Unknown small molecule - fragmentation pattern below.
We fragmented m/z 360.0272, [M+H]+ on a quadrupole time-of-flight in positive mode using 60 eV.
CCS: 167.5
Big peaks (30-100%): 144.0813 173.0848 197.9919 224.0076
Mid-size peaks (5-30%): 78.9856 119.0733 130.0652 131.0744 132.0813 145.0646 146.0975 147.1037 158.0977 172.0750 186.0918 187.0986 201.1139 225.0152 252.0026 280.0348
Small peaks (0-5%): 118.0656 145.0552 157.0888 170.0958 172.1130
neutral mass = 359.0191
fragments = 224.0076 C10H11BrN+, 197.9919 C8H9BrN+, 173.0848 C11H11NO+, 146.0975 C10H12N+, 144.0813 C10H10N+
formula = C14H18BrNO3S
rdbe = 6
smiles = O=S(C)(=O)C(C)C(=O)N1CCCc2ccc(Br)c(C)c21
